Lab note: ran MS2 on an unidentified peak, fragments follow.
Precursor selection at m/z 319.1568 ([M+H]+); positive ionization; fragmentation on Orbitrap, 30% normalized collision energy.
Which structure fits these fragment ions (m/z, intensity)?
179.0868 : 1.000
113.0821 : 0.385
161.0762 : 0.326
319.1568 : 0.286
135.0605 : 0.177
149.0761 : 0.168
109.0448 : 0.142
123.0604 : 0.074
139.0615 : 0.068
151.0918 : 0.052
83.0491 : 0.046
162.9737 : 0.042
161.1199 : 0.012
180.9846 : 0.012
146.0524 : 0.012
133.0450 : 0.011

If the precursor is [M+H]+, then M = 319.1568 - 1.0073 = 318.1495 Da.
Candidates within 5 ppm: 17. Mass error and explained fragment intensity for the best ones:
C16H19FN4O2 +1.0 ppm, 98%
C13H20F2N4O3 -2.6 ppm, 85%
C11H20ClFN8 +3.7 ppm, 80%
Taking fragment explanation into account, C16H19FN4O2 ranks highest (+1.0 ppm; RDBE 9).
Fragment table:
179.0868 C11H12FO+, loss of C5H8N4O
161.0762 C11H10F+, loss of C5H10N4O2
149.0761 C10H10F+, loss of C6H10N4O2
135.0605 C9H8F+, loss of C7H12N4O2
123.0604 C8H8F+, loss of C8H12N4O2
113.0821 C4H9N4+, loss of C12H11FO2
109.0448 C7H6F+, loss of C9H14N4O2; fluorobenzyl
With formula C16H19FN4O2, the structure that explains the spectrum is C1(C(=O)Nc2nncn2CC)(c2cccc(F)c2)CCOCC1.
